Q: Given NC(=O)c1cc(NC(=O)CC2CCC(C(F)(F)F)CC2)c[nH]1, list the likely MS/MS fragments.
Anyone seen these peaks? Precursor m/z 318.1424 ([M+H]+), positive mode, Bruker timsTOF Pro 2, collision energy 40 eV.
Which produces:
# dominant (>30%)
83.0606 [C4H7N2+],109.0400 [C5H5N2O+],125.0763 [C8H10F+],145.0828 [C8H11F2+]
# intermediate (5-30%)
81.0450 [C4H5N2+],97.0451 [C6H6F+],126.0666 [C5H8N3O+],165.0889 [C8H12F3+],301.1163 [C14H16F3N2O2+]
# minor (<5%)
79.0543 [C6H7+],81.0703 [C6H9+],84.0447 [C4H6NO+],105.0704 [C8H9+],117.0519 [C6H7F2+],123.0420 [C5H6F3+],193.0833 [C9H12F3O+]
